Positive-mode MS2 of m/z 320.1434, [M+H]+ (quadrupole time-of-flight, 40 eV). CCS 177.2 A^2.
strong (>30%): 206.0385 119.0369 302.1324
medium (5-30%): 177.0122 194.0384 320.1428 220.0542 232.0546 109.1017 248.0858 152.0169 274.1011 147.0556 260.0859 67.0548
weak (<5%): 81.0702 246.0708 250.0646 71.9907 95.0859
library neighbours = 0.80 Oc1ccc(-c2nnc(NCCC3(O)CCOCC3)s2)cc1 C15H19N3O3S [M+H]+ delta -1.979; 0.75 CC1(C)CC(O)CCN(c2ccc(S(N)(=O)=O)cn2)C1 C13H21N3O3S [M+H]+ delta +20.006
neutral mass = 319.1354
candidate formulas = C13H22FN3O3S (-1.5 ppm), C16H21N3O2S (+2.1 ppm), C18H22ClNO2 (+6.9 ppm), C16H18FN3O3 (+9.1 ppm); 43 CHNOPSFCl formulas within 10 ppm
formula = C16H21N3O2S
fragments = 302.1324 C16H20N3OS+; 206.0385 C9H8N3OS+; 177.0122 C8H5N2OS+
name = 1-[5-(4-hydroxyphenyl)-1,3,4-thiadiazol-2-yl]-6,6-dimethylazepan-4-ol
smiles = CC1(C)CC(O)CCN(c2nnc(-c3ccc(O)cc3)s2)C1
